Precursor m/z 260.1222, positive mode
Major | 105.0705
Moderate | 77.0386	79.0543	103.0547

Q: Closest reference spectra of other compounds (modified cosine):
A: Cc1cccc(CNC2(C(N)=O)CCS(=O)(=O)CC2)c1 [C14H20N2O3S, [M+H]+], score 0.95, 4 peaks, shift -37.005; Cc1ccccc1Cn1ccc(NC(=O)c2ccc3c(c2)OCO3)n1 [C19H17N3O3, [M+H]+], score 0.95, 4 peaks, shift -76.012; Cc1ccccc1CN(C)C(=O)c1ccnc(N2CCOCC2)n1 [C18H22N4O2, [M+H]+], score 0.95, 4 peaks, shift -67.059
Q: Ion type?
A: [M+H]+
Q: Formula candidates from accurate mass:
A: C11H18FN3OS (-2.1 ppm), C8H16F3N3O3 (+2.1 ppm), C14H17N3S (+2.3 ppm), C11H15F2N3O2 (+6.5 ppm); 15 CHNOPSFCl formulas within 10 ppm
Q: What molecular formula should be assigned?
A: C14H17N3S
Q: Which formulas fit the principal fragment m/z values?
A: 105.0705 C8H9+; 103.0547 C8H7+; 79.0543 C6H7+; 77.0386 C6H5+
Q: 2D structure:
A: C=CCn1c(C)nnc1SCc1ccccc1C
Q: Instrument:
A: Bruker timsTOF Pro 2
Q: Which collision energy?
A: 40 eV
Q: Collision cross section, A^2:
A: 155.2
